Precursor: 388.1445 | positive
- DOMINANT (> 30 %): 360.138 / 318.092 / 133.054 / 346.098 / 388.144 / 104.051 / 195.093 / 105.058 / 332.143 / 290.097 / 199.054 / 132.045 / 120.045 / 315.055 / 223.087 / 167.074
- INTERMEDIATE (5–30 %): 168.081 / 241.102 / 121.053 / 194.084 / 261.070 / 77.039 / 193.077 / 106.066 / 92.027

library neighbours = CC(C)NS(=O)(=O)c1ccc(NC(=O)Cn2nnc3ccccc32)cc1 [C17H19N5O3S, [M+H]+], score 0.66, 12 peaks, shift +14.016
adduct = [M+H]+
candidate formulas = C19H27Cl2NO3 (+1.1 ppm), C18H21N5O3S (+1.8 ppm), C15H25ClF3N3OS (+3.4 ppm), C18H24ClF2N3S (+6.4 ppm), C13H24F6NO3P (-6.7 ppm); 111 CHNOPSFCl formulas within 10 ppm
formula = C18H21N5O3S
groups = amide; sulfonamide; benzene ring
smiles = CC(C)N(C)S(=O)(=O)c1ccc(NC(=O)Cn2nnc3ccccc32)cc1
instrument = Bruker timsTOF Pro 2
collision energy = stepped 20/40/60 eV
ccs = 182.3
